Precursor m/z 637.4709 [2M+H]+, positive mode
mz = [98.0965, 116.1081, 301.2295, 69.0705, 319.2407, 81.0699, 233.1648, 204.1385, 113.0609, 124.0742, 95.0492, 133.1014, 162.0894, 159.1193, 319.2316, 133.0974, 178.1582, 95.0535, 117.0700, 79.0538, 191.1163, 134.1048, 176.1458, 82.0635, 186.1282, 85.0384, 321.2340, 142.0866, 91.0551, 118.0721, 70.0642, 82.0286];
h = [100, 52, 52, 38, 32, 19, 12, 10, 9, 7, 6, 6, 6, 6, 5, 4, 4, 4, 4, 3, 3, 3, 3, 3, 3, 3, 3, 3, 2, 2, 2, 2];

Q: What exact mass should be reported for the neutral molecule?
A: 318.2307
Q: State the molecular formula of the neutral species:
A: C19H30N2O2
Q: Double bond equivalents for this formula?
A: 6
Q: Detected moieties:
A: alcohol; urea; benzene ring
Q: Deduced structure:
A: CC(C)c1ccc(CCCNC(=O)N2CC(C(C)(C)O)C2)cc1
Q: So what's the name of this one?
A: 3-(2-hydroxypropan-2-yl)-N-{3-[4-(propan-2-yl)phenyl]propyl}azetidine-1-carboxamide
Q: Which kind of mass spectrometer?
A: Bruker timsTOF Pro 2
Q: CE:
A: 60 eV
Q: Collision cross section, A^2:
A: 266.6
